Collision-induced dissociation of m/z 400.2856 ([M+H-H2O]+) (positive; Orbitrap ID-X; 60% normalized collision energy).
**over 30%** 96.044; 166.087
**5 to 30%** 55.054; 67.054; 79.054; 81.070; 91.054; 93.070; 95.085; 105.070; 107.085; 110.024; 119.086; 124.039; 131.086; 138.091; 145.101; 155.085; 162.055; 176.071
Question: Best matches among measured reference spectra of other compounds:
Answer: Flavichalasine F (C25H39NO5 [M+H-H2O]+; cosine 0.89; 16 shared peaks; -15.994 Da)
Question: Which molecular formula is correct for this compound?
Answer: C25H39NO4
Question: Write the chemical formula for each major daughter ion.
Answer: 107.085 C8H11+; 96.044 C5H6NO+; 67.054 C5H7+
Question: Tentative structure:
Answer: COC1CC(=O)C23C(=O)NC(CC(C)C)C2C(C)C(C)=CC3C=C(C)CCCC1O
